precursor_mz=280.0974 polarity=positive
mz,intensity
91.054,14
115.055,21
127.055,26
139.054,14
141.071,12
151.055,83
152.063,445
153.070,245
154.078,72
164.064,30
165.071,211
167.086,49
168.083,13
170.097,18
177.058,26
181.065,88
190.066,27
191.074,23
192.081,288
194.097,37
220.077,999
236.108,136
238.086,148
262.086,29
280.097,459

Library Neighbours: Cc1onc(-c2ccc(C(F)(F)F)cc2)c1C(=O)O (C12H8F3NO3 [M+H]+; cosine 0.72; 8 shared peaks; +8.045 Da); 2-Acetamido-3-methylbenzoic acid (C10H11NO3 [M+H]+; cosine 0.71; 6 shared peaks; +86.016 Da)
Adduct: [M+H]+
Formula: C17H13NO3
Smiles: Cc1onc(-c2ccc(-c3ccccc3)cc2)c1C(=O)O
Instrument: Bruker timsTOF Pro 2
Collision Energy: 20/40/60 eV combined
Ccs: 167.5
